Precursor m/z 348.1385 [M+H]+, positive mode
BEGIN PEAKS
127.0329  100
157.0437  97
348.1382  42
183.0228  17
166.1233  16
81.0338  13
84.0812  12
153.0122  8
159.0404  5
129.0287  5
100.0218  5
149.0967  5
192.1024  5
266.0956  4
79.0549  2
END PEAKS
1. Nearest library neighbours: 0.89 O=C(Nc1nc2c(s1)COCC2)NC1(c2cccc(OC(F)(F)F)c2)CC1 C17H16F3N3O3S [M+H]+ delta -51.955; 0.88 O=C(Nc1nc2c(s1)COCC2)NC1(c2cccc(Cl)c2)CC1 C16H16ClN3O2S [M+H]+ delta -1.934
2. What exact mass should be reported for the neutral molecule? 347.1304
3. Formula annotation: C17H21N3O3S
4. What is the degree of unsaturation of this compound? 9
5. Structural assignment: c1(C2CCCCCN2C(=O)Nc2nc3c(s2)COCC3)ccco1
6. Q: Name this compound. 2-(furan-2-yl)-N-{4H,6H,7H-pyrano[4,3-d][1,3]thiazol-2-yl}azepane-1-carboxamide
7. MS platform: Bruker timsTOF Pro 2
8. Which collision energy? 20/40/60 eV combined
9. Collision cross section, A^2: 181.8
